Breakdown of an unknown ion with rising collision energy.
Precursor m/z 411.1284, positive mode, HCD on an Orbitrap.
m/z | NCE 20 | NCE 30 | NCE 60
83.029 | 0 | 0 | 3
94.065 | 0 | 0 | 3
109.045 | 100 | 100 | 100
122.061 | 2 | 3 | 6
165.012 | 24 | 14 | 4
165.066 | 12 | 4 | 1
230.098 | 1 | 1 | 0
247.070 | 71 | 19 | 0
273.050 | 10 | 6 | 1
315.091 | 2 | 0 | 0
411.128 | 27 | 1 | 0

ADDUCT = [M+H]+
FRAGMENTS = 247.070 C13H12FN2S+, 165.066 C8H9N2O2+, 165.012 C7H5N2OS+, 109.045 C7H6F+
FORMULA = C21H19FN4O2S
SMILES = Cc1nn(Cc2ccc(F)cc2)c2sc(C(=O)NCCc3ccc(=O)[nH]c3)cc12
